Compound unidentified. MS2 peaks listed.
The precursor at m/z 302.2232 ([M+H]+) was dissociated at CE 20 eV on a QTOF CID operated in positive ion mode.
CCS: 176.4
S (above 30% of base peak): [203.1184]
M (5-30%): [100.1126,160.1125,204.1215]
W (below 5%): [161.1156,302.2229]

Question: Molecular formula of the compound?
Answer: C18H27N3O
Question: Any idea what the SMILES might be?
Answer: CN(CC1CCC1)C(=O)NC(c1ccccn1)C1CCCC1
